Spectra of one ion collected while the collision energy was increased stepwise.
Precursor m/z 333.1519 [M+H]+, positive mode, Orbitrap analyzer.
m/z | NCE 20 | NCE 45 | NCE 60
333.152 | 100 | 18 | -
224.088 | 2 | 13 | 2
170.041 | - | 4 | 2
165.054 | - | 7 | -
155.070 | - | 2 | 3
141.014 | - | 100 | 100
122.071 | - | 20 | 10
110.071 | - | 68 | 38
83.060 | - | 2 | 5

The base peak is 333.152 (C17H19F2N4O+) when the collision energy is low and 141.014 (C7H3F2O+) when it is high.
formula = C17H18F2N4O
smiles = Cc1cc(NC2CCN(C(=O)c3c(F)cccc3F)CC2)ncn1
